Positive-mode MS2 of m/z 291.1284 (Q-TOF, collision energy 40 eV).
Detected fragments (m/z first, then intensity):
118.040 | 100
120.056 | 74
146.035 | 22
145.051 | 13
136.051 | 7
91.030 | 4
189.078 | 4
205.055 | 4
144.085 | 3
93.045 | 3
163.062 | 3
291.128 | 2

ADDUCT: [M+H]+
FORMULA: C14H18N4OS
SMILES: CC(C)C1CN(C(=O)c2nccn3ccnc23)CCS1
